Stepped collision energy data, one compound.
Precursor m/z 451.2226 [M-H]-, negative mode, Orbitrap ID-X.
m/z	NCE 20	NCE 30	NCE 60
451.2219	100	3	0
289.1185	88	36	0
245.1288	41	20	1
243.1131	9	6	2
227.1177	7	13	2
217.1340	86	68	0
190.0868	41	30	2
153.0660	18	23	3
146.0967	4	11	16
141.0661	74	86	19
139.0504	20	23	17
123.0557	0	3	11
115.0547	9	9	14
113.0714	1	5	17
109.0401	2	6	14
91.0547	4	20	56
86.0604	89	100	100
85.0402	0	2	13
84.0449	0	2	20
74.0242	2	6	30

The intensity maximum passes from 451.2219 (C26H31N2O5-) at low energy to 86.0604 (C4H8NO-) at high energy.
Fragments: 289.1185 C15H17N2O4-; 245.1288 C14H17N2O2-; 227.1177 C14H15N2O-; 217.1340 C13H17N2O-; 190.0868 C11H12NO2-; 153.0660 C7H9N2O2-; 146.0967 C10H12N-; 141.0661 C6H9N2O2-
Formula: C26H32N2O5
Name: Delapril
Smiles: CCOC(=O)C(CCc1ccccc1)NC(C)C(=O)N(CC(=O)O)C1Cc2ccccc2C1
